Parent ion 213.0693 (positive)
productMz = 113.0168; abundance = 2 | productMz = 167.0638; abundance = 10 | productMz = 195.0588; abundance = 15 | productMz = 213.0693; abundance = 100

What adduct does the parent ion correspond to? [M+H]+
Formula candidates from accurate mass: C9H12N2O2S (+0.4 ppm), C7H6F2N6 (-0.8 ppm), C9H9F5 (-2.0 ppm), C17H8 (-2.7 ppm), C7H14FO4P (+3.1 ppm); 6 CHNOPSFCl formulas within 5 ppm
MolecularFormula: C9H12N2O2S
What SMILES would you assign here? O=C(O)C1CCN(c2nccs2)CC1
Which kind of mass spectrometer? Orbitrap ID-X
CE: NCE 20
